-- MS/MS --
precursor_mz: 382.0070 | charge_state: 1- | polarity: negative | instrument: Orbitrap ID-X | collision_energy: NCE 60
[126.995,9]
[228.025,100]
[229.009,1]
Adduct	[M-H]-
Formula	C15H8ClF6NO2
Precursor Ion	C15H7ClF6NO2-
Fragments	228.025 C8H4F6N-, 126.995 C6H4ClO-
Class	Anilides
Groups	amide, phenol, benzene ring, trifluoromethyl, aryl chloride
Smiles	c1cc(O)c(C(=O)Nc2cc(C(F)(F)F)cc(C(F)(F)F)c2)cc1Cl
